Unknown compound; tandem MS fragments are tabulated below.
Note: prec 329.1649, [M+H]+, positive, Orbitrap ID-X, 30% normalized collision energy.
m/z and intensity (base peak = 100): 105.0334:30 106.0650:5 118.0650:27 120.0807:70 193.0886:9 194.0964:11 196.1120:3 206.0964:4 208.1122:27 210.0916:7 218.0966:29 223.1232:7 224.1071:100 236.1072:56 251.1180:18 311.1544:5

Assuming [M+H]+, what neutral mass results? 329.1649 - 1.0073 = 328.1576 Da.
Candidate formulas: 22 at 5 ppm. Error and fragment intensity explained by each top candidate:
C22H20N2O +0.2 ppm, 100%
C14H22ClFN6 -0.7 ppm, 81%
C12H18F2N8O +1.4 ppm, 100%
C19H21FN2O2 -3.3 ppm, 92%
C10H23F2N6O2P -3.6 ppm, 64%
Candidate C22H20N2O preferred (+0.2 ppm, RDBE 14); candidates such as C12H18F2N8O achieve the same coverage only with more heteroatom kinds.
With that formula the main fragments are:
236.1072 C16H14NO+, loss of C6H7N
224.1071 C15H14NO+, loss of C7H7N
218.0966 C16H12N+, loss of C6H9NO
208.1122 C15H14N+, loss of C7H7NO
120.0807 C8H10N+, loss of C14H11NO
118.0650 C8H8N+, loss of C14H13NO
105.0334 C7H5O+, loss of C15H16N2; benzoyl
Product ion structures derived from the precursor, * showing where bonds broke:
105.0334 *C(=O)c1ccccc1
Structure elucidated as O=C(c1ccccc1)C1N(c2ccccc2)CCN1c1ccccc1; its formula is C22H20N2O.
